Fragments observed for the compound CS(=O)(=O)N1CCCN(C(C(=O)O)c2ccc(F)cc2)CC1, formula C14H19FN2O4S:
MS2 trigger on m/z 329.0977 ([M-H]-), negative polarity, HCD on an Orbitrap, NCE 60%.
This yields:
+++ (over 30%)	63.9619 [O2S-], 78.9854 [CH3O2S-]
++ (5 to 30%)	76.9697 [CHO2S-], 93.9963 [CH4NO2S-], 95.0297 [C6H4F-]
+ (up to 5%)	84.0449 [C4H6NO-], 120.0119 [C3H6NO2S-], 136.0432 [C4H10NO2S-], 150.0718 [C9H9FN-]
